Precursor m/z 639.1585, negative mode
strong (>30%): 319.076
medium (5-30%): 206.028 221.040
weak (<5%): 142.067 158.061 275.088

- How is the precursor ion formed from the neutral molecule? [2M-H]-
- what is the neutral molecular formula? C15H16N2O4S
- Output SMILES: Cc1cnc2c(S(=O)(=O)NC3CC(C(=O)O)C3)cccc2c1
- Putative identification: 3-(3-methylquinoline-8-sulfonamido)cyclobutane-1-carboxylic acid
- Instrument: Bruker timsTOF Pro 2
- Which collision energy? 40 eV
- Collision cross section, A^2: 229.1
